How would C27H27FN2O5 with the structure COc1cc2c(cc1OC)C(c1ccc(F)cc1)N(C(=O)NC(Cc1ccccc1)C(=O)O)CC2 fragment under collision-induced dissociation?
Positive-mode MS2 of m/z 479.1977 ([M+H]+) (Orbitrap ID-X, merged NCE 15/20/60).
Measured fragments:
big peaks, 30-100%: [240.0945 [C16H13FO+], 314.1188 [C18H17FNO3+]]
mid-size peaks, 5-30%: [109.0449 [C7H6F+], 133.0449 [C9H6F+], 165.0912 [C10H13O2+], 187.0630 [C11H9NO2+], 225.0713 [C15H10FO+], 256.0894 [C16H13FO2+], 271.1129 [C17H16FO2+]]
small peaks, 0-5%: [123.0241, 288.1396 [C17H19FNO2+], 479.1989 [C27H28FN2O5+]]
